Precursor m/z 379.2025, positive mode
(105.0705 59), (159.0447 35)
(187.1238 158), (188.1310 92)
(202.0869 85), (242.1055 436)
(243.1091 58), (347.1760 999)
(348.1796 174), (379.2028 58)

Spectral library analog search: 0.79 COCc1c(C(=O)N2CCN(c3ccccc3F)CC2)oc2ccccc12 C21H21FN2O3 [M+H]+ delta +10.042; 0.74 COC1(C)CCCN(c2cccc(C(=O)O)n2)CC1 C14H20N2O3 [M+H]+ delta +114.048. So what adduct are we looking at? [M+H]+. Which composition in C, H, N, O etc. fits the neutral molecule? C23H26N2O3. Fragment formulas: 347.1760 C22H23N2O2+; 242.1055 C14H14N2O2+; 187.1238 C12H15N2+. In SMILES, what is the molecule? COCc1c(C(=O)N2CCN(Cc3cccc(C)c3)CC2)oc2ccccc12. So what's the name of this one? 1-[3-(methoxymethyl)-1-benzofuran-2-carbonyl]-4-[(3-methylphenyl)methyl]piperazine. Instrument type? Bruker timsTOF Pro 2. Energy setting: 20 eV. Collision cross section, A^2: 195.9.
